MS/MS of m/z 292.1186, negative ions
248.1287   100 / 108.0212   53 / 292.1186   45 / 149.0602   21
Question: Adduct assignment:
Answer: [M-H]-
Question: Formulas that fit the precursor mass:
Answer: C15H19NO5 (-1.5 ppm), C10H19F4NO4 (+2.9 ppm), C8H19N7O3S (-3.9 ppm), C6H18F3N7OS (+4.5 ppm), C16H23NS2 (-4.5 ppm); 11 CHNOPSFCl formulas within 5 ppm
Question: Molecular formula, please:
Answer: C15H19NO5
Question: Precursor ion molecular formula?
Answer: C15H18NO5-
Question: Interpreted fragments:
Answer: 248.1287 C14H18NO3-, 149.0602 C9H9O2-, 108.0212 C6H4O2-
Question: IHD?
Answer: 7
Question: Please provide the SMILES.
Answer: CC(C)C(NC(=O)c1ccc2c(c1)OCCCO2)C(=O)O
Question: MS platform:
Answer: Orbitrap ID-X
Question: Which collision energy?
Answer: NCE 30
